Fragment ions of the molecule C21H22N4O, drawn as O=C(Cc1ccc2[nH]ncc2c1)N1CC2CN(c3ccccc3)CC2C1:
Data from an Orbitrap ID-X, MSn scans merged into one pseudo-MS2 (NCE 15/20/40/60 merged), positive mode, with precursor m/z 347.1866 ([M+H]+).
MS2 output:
<pre>
MZ=44.049, y=22, id=C2H6N+
MZ=120.081, y=41, id=C8H10N+
MZ=131.060, y=100, id=C8H7N2+
MZ=144.081, y=6, id=C10H10N+
MZ=186.103, y=11, id=C11H12N3+
MZ=187.123, y=16, id=C12H15N2+
MZ=189.139, y=31, id=C12H17N2+
MZ=347.186, y=92, id=C21H23N4O+
</pre>
